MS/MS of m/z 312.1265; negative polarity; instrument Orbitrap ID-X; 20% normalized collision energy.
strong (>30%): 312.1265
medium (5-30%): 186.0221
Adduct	[M-H]-
Neutral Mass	313.1348
Fragments	186.0221 C7H8NO3S-
Formula	C15H23NO4S
Groups	alcohol, methoxy, sulfonamide, benzene ring
Smiles	COc1cccc(S(=O)(=O)NCC(O)C2CCCCC2)c1
